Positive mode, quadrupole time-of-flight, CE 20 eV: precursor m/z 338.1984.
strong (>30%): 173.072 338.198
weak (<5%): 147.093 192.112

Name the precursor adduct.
[M+H]+
Which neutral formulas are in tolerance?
C16H32FNOS2 (+0.6 ppm), C11H25ClFN9 (+1.7 ppm), C19H23N5O (+2.6 ppm), C13H25F2N5O3 (-4.2 ppm); 22 CHNOPSFCl formulas within 10 ppm
Deduce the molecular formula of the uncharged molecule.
C19H23N5O
Report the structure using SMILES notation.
Cc1cc(C2CCCN(C(=O)c3ccc4c(c3)nc(C)n4C)C2)n[nH]1
